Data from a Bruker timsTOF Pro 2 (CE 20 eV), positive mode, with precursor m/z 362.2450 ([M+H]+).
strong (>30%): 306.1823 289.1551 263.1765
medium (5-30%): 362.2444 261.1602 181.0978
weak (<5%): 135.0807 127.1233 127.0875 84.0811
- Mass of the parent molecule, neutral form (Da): 361.2365
- Write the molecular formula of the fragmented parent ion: C20H32N3O3+
- Top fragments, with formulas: 306.1823 C16H24N3O3+, 289.1551 C16H21N2O3+, 263.1765 C15H23N2O2+, 261.1602 C15H21N2O2+, 181.0978 C9H13N2O2+, 127.0875 C6H11N2O+, 84.0811 C5H10N+
- m/z 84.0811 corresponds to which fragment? C5H10N+
- What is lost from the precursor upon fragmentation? C4H8 (butene) to 306.1823
- Signature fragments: 84.0811 = tetrahydropyridinium (piperidine type)
- State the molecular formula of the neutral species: C20H31N3O3
- RDB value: 7
- Annotated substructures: amide, urea, benzene ring, piperidine
- Candidate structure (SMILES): Cc1cccc(OC(C)C(=O)NC2CCN(C(=O)NC(C)(C)C)CC2)c1
